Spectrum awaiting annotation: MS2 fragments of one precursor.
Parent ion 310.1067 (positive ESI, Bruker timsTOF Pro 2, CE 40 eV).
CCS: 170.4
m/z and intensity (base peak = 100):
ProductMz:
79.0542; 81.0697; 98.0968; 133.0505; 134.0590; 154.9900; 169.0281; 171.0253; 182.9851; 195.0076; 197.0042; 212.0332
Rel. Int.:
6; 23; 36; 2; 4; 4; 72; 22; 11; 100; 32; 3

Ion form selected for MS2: [M+H]+. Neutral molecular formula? C13H16ClN5O2. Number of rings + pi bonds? 8. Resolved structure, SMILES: O=C(Nc1nc2ccc(Cl)cn2n1)NC1CCCCC1O.
